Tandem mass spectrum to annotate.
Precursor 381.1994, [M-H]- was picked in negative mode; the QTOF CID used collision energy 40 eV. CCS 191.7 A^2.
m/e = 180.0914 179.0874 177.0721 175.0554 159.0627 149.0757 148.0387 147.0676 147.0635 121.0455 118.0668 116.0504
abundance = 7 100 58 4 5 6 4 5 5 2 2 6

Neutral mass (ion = [M-H]-): 381.1994 + 1.0073 = 382.2067 Da.
Mass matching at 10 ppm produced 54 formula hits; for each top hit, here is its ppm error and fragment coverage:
C23H27FN2O2 +2.7 ppm, 96%
C23H30N2OS -3.2 ppm, 90%
C13H25F3N8O2 +3.7 ppm, 90%
m/z 147.0635 is explained by C23H27FN2O2 as C10H8F-; no subformula of C23H30N2OS matches it.
Scoring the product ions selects C23H27FN2O2 (mass error +2.7 ppm, RDBE 11).
Fragment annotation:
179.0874 C11H12FO-, loss of C12H14N2O
177.0721 C11H10FO-, loss of C12H16N2O
159.0627 C11H8F-, loss of C12H18N2O2
147.0635 C10H8F-, loss of C13H18N2O2
116.0504 C8H6N-, loss of C15H20FNO2
Which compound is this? N-[2-(2,3-dihydro-1H-indol-1-yl)propyl]-4-(4-fluorophenyl)oxane-4-carboxamide, C23H27FN2O2, SMILES CC(CNC(=O)C1(c2ccc(F)cc2)CCOCC1)N1CCc2ccccc21.
